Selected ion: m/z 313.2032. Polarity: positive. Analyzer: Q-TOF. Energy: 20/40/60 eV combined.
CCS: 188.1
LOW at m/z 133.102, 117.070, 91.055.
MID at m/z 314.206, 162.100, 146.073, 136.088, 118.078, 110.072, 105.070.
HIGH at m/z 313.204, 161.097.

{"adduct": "[M+H]+", "formula": "C18H24N4O", "groups": "amide, benzene ring", "smiles": "CC(NC(=O)c1ccc(C(C)(C)C)cc1)c1nnc2n1CCC2"}
